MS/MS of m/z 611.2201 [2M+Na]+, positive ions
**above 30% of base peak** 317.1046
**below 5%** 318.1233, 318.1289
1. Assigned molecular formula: C13H18N4O2S
2. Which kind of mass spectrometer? Bruker timsTOF Pro 2
3. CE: 20 eV
4. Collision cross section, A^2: 238.9
